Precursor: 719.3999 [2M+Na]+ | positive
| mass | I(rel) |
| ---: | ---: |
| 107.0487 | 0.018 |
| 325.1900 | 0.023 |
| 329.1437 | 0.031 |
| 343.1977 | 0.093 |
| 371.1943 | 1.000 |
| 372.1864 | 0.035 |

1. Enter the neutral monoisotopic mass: 348.2049
2. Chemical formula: C19H28N2O4
3. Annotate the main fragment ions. 371.1943 C19H28N2NaO4+
4. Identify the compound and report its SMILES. CC(C)Oc1cccc(CN(C)C(=O)CN2CCCCC(O)C2=O)c1
5. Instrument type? Bruker timsTOF Pro 2
6. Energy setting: 60 eV
7. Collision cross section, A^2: 257.3
